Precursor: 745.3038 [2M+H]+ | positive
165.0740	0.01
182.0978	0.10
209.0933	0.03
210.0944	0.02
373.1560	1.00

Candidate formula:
C20H21FN2O4
The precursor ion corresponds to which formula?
C40H43F2N4O8+
Write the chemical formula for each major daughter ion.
373.1560 C20H22FN2O4+; 182.0978 C10H13FNO+
Structural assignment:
COc1cccc(C(=O)NCC(=O)NC2CCCOc3c(F)cccc32)c1
MS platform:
Bruker timsTOF Pro 2
Which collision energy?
20 eV
CCS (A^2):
260.8
